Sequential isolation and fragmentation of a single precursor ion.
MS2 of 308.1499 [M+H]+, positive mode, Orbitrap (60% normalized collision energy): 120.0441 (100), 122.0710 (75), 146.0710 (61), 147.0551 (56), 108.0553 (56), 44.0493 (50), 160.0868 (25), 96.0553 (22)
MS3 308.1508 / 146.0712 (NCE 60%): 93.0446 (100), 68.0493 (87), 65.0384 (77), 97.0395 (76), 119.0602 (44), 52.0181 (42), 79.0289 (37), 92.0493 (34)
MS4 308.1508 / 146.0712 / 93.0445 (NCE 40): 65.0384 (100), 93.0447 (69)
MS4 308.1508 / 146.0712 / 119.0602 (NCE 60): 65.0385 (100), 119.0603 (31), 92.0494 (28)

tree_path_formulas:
C17H18N5O+, minus C9H10N2O gives C8H8N3+, minus C3H3N gives C5H5N2+
C17H18N5O+, minus C9H10N2O gives C8H8N3+, minus CHN gives C7H7N2+
Formula: C17H17N5O
Smiles: c1cnc(N2CC3CN(c4nc5ccccc5o4)CC3C2)nc1
